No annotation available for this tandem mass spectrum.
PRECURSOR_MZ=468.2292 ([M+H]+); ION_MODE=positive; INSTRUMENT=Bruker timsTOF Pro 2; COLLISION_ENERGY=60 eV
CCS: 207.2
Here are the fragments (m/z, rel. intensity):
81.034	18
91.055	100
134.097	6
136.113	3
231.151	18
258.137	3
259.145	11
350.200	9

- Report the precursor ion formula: C29H30N3O3+
- Top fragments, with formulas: 231.151 C14H19N2O+, 91.055 C7H7+, 81.034 C5H5O+
- Which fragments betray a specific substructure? 91.055 = benzyl/tropylium
- Formula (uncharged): C29H29N3O3
- How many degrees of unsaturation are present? 17
- Suggested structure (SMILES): C1CC2C3CN(Cc4ccccc4)CC3C1CN2C(=O)c1ccc(COc2ccc(C#N)cc2)o1
- Which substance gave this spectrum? 4-[(5-{4-benzyl-4,8-diazatricyclo[5.2.2.0,2,6]undecane-8-carbonyl}furan-2-yl)methoxy]benzonitrile
